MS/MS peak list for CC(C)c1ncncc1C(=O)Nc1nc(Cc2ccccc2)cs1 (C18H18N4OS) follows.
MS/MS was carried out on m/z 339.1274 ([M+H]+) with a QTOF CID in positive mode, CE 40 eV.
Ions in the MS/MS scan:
>30%: m/z 113.017 [C4H5N2S+] 149.072 [C8H9N2O+] 191.064 [C10H11N2S+]
5-30%: m/z 91.055 [C7H7+] 94.066 121.077 [C7H9N2+] 131.061 [C8H7N2+]
CCS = 187.2
